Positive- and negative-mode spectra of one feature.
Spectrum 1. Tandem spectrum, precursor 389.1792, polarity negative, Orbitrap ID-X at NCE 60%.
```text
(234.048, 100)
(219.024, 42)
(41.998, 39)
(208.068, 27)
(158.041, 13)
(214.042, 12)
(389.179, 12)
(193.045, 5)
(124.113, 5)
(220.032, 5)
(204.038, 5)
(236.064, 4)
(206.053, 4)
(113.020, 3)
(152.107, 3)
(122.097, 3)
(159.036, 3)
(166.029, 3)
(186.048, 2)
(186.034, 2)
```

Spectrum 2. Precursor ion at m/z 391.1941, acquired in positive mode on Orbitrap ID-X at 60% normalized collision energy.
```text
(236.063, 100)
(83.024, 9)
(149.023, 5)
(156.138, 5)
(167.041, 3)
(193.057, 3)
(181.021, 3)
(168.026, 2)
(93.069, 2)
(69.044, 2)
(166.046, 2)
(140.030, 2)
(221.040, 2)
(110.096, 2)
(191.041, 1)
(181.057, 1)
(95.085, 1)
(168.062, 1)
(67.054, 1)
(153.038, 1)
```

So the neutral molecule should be 390.1865 from 389.1792 as [M-H]-, 390.1868 from 391.1941 as [M+H]+.
Formula: C20H24F2N4O2
Fragments: from the [M+H]+ precursor, 236.063 C11H8F2N3O+; 193.057 C10H7F2N2+; 156.138 C9H18NO+; 83.024 C3H3N2O+
Smiles: Cn1nc(-c2ccc(F)cc2F)cc1NC(=O)N1CCCC2(CCOCC2)C1
